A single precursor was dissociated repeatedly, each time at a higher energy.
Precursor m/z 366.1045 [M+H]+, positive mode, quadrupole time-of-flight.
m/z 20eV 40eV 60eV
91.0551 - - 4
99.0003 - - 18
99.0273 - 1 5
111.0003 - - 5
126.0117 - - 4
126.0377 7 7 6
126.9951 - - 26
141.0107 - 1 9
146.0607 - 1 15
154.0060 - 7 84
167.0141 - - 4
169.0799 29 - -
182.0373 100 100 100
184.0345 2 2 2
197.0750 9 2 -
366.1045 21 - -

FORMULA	C17H20ClN3O2S
SMILES	CCc1cnc(CN(C)C(=O)CN2CCOc3ccc(Cl)cc32)s1
NAME	2-(6-chloro-3,4-dihydro-2H-1,4-benzoxazin-4-yl)-N-[(5-ethyl-1,3-thiazol-2-yl)methyl]-N-methylacetamide
